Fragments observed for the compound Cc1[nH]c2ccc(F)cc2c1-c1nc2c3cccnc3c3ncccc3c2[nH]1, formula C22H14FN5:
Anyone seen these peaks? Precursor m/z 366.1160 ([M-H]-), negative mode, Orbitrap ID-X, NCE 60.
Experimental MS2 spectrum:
219.0667; 2 = C13H7N4- | 350.0830; 14 = C21H9FN5- | 351.0908; 100 = C21H10FN5- | 364.0991; 3 | 365.1067; 4 | 366.1145; 7 = C22H13FN5-
